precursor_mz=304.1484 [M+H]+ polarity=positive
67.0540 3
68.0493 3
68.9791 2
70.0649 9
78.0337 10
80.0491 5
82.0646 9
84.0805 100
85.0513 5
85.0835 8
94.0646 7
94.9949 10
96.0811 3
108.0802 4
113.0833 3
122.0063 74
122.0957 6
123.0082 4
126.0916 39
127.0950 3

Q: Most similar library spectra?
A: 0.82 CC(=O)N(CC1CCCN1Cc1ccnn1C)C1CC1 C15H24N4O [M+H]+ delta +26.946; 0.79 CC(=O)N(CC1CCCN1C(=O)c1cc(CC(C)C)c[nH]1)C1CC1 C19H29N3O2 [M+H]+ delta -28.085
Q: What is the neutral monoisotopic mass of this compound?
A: 303.1405
Q: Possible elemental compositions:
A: C16H21N3OS (+1.9 ppm), C11H16F3N7 (-2.7 ppm), C13H19F2N3O3 (+5.5 ppm), C18H22ClNO (+7.0 ppm), C17H22NO2P (+7.6 ppm); 28 CHNOPSFCl formulas within 10 ppm
Q: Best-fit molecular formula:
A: C16H21N3OS
Q: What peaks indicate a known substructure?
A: 70.0649 = pyrrolinium (proline/pyrrolidine immonium)
Q: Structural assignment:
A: CC(=O)N(CC1CCCN1Cc1cc(C#N)cs1)C1CC1
Q: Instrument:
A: Bruker timsTOF Pro 2
Q: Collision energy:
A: 60 eV
Q: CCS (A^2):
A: 170.4
